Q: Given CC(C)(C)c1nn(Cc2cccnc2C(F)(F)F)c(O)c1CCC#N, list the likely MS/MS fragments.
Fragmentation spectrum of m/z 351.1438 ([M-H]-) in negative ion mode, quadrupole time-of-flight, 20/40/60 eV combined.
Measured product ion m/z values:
* 121.066 = 28
* 136.064 = 51 (C7H8N2O-)
* 151.088 = 999 (C8H11N2O-)
* 191.106 = 510
* 351.144 = 738 (C17H18F3N4O-)
Collision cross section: 199.7
